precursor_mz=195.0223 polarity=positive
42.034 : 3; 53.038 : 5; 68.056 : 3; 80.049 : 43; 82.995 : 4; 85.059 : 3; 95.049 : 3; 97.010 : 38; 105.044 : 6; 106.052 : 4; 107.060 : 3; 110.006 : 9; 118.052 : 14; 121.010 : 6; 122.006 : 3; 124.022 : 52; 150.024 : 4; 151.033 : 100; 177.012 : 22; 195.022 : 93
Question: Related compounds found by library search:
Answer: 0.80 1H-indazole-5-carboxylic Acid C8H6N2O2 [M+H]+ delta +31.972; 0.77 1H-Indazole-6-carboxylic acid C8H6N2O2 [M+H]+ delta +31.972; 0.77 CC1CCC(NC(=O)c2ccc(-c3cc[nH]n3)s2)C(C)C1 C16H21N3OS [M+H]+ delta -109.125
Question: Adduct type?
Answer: [M+H]+
Question: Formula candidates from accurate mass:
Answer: C8H6N2O2S (+0.1 ppm), C7H8ClFO3 (+2.2 ppm), C8H3F5 (-2.4 ppm), C6H8FO4P (+3.1 ppm)
Question: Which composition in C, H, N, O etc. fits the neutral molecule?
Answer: C8H6N2O2S
Question: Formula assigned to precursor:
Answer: C8H7N2O2S+
Question: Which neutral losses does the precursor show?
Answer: H2O (water) to 177.012, CO2 (carbon dioxide) to 151.033
Question: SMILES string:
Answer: O=C(O)c1ccc(-c2ccn[nH]2)s1
Question: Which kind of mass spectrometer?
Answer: Orbitrap ID-X
Question: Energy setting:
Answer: stepped or merged NCE 20/30/60
